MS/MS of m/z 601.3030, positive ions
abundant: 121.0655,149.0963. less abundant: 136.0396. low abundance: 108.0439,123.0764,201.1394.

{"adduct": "[2M+H]+", "neutral_mass": "300.1474", "formula": "C17H20N2O3", "smiles": "CCC(NC(=O)Cn1ccccc1=O)c1ccc(OC)cc1", "instrument": "Bruker timsTOF Pro 2", "collision_energy": "60 eV", "ccs": "234.0"}
